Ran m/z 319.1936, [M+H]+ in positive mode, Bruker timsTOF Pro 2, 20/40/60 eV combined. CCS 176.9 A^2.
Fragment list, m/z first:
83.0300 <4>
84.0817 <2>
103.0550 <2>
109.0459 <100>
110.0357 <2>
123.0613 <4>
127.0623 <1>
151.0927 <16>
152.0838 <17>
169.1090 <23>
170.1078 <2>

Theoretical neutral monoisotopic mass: 318.1856
Ion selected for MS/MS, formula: C17H24FN4O+
List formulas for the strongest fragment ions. 169.1090 C7H13N4O+; 152.0838 C7H10N3O+; 109.0459 C7H6F+
Assign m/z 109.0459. C7H6F+
Single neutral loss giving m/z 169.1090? C10H11F
Peaks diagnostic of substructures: 109.0459 = fluorobenzyl
Which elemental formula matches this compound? C17H23FN4O
Total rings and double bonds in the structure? 8
Structural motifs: amide, benzene ring, aryl fluoride
Best-matching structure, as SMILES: Cc1c(C(=O)NC(c2ccccc2F)C(C)C)nnn1C(C)C
